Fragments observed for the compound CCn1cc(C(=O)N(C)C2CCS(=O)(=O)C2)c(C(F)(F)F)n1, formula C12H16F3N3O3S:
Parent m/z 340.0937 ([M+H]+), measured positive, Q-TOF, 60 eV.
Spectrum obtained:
mass	norm. int.
87.005	138
115.994	37
143.005	194
163.012	999
191.043	54
